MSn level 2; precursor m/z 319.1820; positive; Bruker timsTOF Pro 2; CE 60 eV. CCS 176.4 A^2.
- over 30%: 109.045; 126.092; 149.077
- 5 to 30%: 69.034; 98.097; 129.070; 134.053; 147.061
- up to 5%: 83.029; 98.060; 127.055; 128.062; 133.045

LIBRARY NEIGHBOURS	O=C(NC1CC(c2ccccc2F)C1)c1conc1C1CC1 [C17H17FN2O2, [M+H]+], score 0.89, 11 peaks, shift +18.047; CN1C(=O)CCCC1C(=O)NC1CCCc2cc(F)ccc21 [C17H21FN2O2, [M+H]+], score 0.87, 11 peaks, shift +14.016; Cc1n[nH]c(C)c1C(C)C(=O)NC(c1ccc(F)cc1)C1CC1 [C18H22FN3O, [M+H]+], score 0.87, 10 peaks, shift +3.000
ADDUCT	[M+H]+
CANDIDATE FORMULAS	C10H25ClF2N6O (+0.3 ppm), C18H23FN2O2 (+1.2 ppm), C21H22N2O (+4.7 ppm); 24 CHNOPSFCl formulas within 10 ppm
FORMULA	C18H23FN2O2
RDBE	8
SMILES	CCC(C(=O)NC1CCCc2ccc(F)cc21)N1CCCC1=O
NAME	N-(7-fluoro-1,2,3,4-tetrahydronaphthalen-1-yl)-2-(2-oxopyrrolidin-1-yl)butanamide
